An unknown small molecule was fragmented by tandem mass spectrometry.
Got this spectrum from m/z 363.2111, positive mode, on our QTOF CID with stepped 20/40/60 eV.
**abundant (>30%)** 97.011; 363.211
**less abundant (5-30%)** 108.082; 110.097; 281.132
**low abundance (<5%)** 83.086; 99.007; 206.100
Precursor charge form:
[M+H]+
Formula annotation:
C20H30N2O2S
Any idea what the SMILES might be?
O=C(COC1CCCCC1)N(Cc1ccsc1)C1CC12CCNCC2
